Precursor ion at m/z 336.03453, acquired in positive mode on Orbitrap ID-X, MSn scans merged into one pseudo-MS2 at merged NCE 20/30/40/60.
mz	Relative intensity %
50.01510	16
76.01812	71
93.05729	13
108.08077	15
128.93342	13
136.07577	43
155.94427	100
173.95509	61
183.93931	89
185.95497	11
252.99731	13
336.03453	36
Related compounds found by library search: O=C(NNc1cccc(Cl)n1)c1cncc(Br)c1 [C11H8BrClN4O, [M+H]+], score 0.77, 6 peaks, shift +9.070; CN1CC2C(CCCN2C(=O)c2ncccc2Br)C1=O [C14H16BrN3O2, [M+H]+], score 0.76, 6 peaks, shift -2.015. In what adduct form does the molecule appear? [M+H]+. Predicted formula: C14H14BrN3O2. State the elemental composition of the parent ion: C14H15BrN3O2+. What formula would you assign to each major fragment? 252.99731 C10H10BrN2O+, 183.93931 C6H3BrNO+, 155.94427 C5H3BrN+, 136.07577 C8H10NO+, 108.08077 C7H10N+, 93.05729 C6H7N+, 76.01812 C5H2N+, 50.01510 C4H2+. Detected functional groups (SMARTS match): amide, pyridine, pyrrolidine, aryl bromide. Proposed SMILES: C1(c2cc(C)no2)CCCN1C(=O)c1cncc(Br)c1.
